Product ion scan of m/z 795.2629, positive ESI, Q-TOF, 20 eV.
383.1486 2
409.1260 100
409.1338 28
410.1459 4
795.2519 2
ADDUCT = [2M+Na]+
FORMULA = C17H18F4N4O2
